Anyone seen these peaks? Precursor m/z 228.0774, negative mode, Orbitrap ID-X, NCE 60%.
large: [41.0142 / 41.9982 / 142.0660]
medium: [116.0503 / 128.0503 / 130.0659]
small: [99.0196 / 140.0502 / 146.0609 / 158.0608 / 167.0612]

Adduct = [M-H]-
Formula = C12H11N3O2
Class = Organoheterocyclic compounds > Indoles and derivatives > Indoles
Smiles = NC1=NC(=O)C(Cc2c[nH]c3ccccc23)O1
Name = (5R)-2-imino-5-(1H-indol-3-ylmethyl)-5H-1,3-oxazol-4-ol
